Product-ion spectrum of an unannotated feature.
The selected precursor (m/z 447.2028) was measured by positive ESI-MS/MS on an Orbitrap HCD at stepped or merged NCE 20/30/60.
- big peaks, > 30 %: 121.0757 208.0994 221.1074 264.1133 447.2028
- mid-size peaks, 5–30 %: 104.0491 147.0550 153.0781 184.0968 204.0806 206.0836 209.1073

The [M+H]+ assignment implies a neutral mass of 447.2028 - 1.0073 = 446.1955 Da.
We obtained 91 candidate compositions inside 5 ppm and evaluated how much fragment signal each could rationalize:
C16H28FN8O4P 0.0 ppm, 100%
C25H26N4O4 +0.3 ppm, 100%
C18H26N10O2S -1.3 ppm, 100%
C22H27FN4O5 -2.3 ppm, 100%
Tie-break: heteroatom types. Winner C25H26N4O4 (+0.3 ppm, RDBE 15); runner-up C18H26N10O2S needs more element kinds.
Sub-formulas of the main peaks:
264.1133 C16H14N3O+, loss of C9H13NO3
221.1074 C15H13N2+, loss of C10H14N2O4
208.0994 C14H12N2+, loss of C11H15N2O4
184.0968 C9H14NO3+, loss of C16H13N3O
121.0757 C7H9N2+, loss of C18H18N2O4
Substructures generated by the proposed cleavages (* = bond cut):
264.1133 *C(=O)NCC(c1cccnc1)c1c[nH]c2ccccc12
221.1074 *CC(c1cccnc1)c1c[nH]c2ccccc12
208.0994 *C(c1cccnc1)c1c[nH]c2ccccc12
184.0968 *Nc1cc(OC)c(OC)c(OC)c1
It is 1-[2-(1H-INDOL-3-YL)-2-(PYRIDIN-3-YL)ETHYL]-3-(3,4,5-TRIMETHOXYPHENYL)UREA, C25H26N4O4; SMILES string COc1cc(NC(=O)NCC(c2cccnc2)c2c[nH]c3ccccc23)cc(OC)c1OC.
